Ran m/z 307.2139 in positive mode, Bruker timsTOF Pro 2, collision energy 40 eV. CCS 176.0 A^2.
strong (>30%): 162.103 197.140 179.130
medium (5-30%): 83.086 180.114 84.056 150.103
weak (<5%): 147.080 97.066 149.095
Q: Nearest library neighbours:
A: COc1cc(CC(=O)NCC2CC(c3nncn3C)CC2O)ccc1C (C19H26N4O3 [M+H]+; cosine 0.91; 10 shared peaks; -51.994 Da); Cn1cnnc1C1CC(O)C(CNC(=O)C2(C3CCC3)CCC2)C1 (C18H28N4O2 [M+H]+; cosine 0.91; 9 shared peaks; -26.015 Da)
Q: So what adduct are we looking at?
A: [M+H]+
Q: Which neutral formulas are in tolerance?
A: C9H26N10S (+1.2 ppm), C16H26N4O2 (+3.4 ppm), C11H24F2N8 (-8.4 ppm); 12 CHNOPSFCl formulas within 10 ppm
Q: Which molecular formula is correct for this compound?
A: C16H26N4O2
Q: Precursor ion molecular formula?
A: C16H27N4O2+
Q: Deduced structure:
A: C1CCCCC1C(=O)NCC1CC(c2nncn2C)CC1O
